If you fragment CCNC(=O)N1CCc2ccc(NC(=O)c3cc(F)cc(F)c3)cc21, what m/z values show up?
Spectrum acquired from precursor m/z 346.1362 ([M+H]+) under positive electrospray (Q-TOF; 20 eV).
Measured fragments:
moz: [141.015,162.056,273.083,275.099,301.079,346.137]
i: [30,62,57,207,1000,289]
CCS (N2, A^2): 184.6
